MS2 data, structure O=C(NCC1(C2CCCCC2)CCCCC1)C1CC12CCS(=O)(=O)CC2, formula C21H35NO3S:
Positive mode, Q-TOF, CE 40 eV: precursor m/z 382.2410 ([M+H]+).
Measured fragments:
77.0387 <10.0>
81.0703 <7.4>
83.0857 <26.9>
91.0546 <17.3>
93.0700 <100.0>
95.0858 <11.1>
97.1013 <64.4>
109.1015 <14.8>
123.1172 <17.7>
137.1329 <3.9>
159.0481 <37.5>
179.1801 <10.6>
187.0429 <20.8>
196.2068 <25.2>
204.0696 <9.7>
382.2420 <19.6>
CCS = 195.9
